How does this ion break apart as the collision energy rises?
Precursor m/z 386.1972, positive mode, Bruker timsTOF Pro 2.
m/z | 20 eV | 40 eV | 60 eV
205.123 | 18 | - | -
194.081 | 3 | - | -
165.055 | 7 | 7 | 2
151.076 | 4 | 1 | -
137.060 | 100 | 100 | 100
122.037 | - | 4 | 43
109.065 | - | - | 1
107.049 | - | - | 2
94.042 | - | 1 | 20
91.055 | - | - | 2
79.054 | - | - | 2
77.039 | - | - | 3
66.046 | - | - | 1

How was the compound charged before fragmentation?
[M+H]+
Which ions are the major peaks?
205.123 C13H17O2+; 137.060 C8H9O2+; 122.037 C7H6O2+; 94.042 C6H6O+
Neutral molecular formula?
C22H27NO5
Canonical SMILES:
C1CCCC1Oc1ccc(CNC(=O)c2cc(OC)cc(OC)c2)cc1OC
What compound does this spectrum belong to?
N-{[4-(cyclopentyloxy)-3-methoxyphenyl]methyl}-3,5-dimethoxybenzamide
